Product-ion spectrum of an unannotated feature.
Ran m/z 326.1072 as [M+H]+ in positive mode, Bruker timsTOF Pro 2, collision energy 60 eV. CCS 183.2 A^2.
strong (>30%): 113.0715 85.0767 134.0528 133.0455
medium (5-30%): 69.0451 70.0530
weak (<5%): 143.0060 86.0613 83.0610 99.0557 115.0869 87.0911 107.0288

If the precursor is [M+H]+, then M = 326.1072 - 1.0073 = 325.0999 Da.
formula_candidates=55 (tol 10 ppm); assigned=C15H17ClFN3O2; error=+1.8 ppm; rdbe=8
Interpretation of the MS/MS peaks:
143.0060 C7H5ClF+, loss of C8H13N3O2
134.0528 C9H7F+, loss of C6H11ClN3O2
133.0455 C9H6F+, loss of C6H12ClN3O2
113.0715 C5H9N2O+, loss of C10H9ClFNO
86.0613 C4H8NO+, loss of C11H10ClFN2O
85.0767 C4H9N2+, loss of C11H9ClFNO2
83.0610 C4H7N2+, loss of C11H11ClFNO2
70.0530 C3H6N2+, loss of C12H12ClFNO2
69.0451 C3H5N2+, loss of C12H13ClFNO2
Likely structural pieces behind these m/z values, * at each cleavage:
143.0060 *C(*)c1ccc(Cl)c(F)c1
134.0528 *c1ccc(C2CC2*)cc1F
133.0455 *c1ccc(C2CC2*)cc1F
113.0715 *N1CCN(C)C(=O)C1
So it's CN1CCN(C(=O)NC2CC2c2ccc(Cl)c(F)c2)CC1=O, which fits C15H17ClFN3O2.
Stereochemistry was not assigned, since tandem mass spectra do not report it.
